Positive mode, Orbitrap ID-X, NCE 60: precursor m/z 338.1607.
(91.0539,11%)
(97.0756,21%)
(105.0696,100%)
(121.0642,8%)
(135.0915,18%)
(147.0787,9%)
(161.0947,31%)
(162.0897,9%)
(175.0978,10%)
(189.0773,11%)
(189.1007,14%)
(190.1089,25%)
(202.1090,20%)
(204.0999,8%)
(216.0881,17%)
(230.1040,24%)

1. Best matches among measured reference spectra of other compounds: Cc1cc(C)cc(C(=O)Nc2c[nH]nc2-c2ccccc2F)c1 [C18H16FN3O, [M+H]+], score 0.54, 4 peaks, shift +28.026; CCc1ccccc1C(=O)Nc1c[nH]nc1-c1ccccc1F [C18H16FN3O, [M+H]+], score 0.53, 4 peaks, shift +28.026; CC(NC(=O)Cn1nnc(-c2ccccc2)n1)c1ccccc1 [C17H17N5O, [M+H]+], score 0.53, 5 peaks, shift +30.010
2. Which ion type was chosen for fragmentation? [M+H]+
3. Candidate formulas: C18H19N5O2 (-1.3 ppm), C9H21FN9O2P (-1.7 ppm), C13H19F4N5O (+2.5 ppm), C13H22F3N5S (-4.1 ppm), C12H25Cl2N7 (-4.2 ppm); 19 CHNOPSFCl formulas within 5 ppm
4. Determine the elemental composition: C18H19N5O2
5. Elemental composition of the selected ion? C18H20N5O2+
6. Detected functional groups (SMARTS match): amide; benzene ring; pyrazole; pyrimidine
7. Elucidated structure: Cc1cc(C)n(-c2cc(NC(=O)COc3ccccc3C)ncn2)n1
